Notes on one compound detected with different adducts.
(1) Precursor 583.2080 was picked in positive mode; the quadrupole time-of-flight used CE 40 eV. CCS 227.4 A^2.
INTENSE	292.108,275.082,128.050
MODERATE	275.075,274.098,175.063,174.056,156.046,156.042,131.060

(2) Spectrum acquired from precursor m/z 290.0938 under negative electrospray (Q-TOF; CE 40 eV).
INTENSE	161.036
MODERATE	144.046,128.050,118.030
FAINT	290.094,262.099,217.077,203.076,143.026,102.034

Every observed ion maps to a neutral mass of 291.1004 from 583.2080 as [2M+H]+, 291.1011 from 290.0938 as [M-H]-.
Formula: C17H13N3O2
Fragments: from the [M-H]- precursor, 161.036 C8H5N2O2-, 143.026 C8H3N2O-, 128.050 C9H6N-, 118.030 C7H4NO-, 102.034 C7H4N-
Smiles: O=C(N)c1cccc(NC(=O)c2nccc3ccccc23)c1
